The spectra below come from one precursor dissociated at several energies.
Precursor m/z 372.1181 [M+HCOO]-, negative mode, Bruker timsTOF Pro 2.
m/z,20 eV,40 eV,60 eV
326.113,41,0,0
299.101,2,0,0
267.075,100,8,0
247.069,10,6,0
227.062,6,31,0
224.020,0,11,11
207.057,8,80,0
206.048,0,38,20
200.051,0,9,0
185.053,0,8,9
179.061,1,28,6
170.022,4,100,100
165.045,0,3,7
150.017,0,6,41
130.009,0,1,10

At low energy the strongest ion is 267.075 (C13H10F3N2O-), but at high energy 170.022 (C8H3F3N-) outgrows it.
{"fragments": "326.113 C15H15F3N3O2-; 267.075 C13H10F3N2O-; 247.069 C13H9F2N2O-; 227.062 C13H8FN2O-; 179.061 C12H7N2-; 170.022 C8H3F3N-; 150.017 C8H2F2N-; 130.009 C8HFN-", "formula": "C15H16F3N3O2", "smiles": "N#Cc1cc(N2CCCC(O)(CC(N)=O)C2)ccc1C(F)(F)F"}
